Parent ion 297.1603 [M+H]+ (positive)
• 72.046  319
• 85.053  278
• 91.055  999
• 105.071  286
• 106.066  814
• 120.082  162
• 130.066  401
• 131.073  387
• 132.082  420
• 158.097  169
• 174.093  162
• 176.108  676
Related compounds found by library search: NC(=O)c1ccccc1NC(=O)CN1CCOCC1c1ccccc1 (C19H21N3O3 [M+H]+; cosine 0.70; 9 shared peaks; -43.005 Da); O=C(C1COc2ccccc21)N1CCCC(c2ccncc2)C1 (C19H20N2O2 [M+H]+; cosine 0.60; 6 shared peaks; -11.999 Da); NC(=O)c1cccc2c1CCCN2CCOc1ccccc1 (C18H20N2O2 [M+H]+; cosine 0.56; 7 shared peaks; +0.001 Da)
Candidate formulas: C12H26Cl2N4 (-1.4 ppm), C18H20N2O2 (+1.8 ppm), C8H18F2N8O2 (+3.2 ppm), C12H25ClN2O4 (+9.2 ppm); 24 CHNOPSFCl formulas within 10 ppm
State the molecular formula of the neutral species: C18H20N2O2
Formula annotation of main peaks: 176.108 C11H14NO+; 106.066 C7H8N+; 91.055 C7H7+
Is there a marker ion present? 91.055 = benzyl/tropylium
Best-matching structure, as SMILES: O=C(CN1CCOCC1c1ccccc1)Nc1ccccc1
Instrument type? Bruker timsTOF Pro 2
Which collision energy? 40 eV
CCS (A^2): 168.2
